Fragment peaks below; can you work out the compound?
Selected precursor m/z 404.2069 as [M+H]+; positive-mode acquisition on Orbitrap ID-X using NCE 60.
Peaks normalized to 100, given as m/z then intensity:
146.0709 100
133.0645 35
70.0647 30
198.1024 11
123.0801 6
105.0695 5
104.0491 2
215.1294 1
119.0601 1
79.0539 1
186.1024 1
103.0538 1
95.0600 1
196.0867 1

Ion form [M+H]+; neutral M computed as 404.2069 - 1.0073 = 403.1996.
With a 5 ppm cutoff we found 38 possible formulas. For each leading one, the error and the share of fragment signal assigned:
C18H26ClN9 -0.9 ppm, 97%
C23H25N5O2 -3.0 ppm, 100%
C14H27FN9O2P -3.3 ppm, 100%
Rather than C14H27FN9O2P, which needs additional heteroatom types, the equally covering C23H25N5O2 is selected (-3.0 ppm, RDBE 14).
How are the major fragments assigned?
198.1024 C12H12N3+, loss of C11H14N2O2
146.0709 C8H8N3+, loss of C15H18N2O2
133.0645 C9H9O+, loss of C14H17N5O
105.0695 C8H9+, loss of C15H17N5O2
70.0647 C4H8N+, loss of C19H18N4O2; pyrrolinium (proline/pyrrolidine immonium)
Which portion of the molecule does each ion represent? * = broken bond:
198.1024 *CCCC(*)c1nc(-c2ccccc2)n[nH]1
146.0709 *c1nc(-c2ccccc2)n[nH]1
133.0645 *C(=O)c1cc(C)cc(C)c1
105.0695 *c1cc(C)cc(C)c1
All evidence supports C23H25N5O2 with the connectivity C(=O)(NCC(=O)N1CCCC1c1nc(-c2ccccc2)n[nH]1)c1cc(C)cc(C)c1.
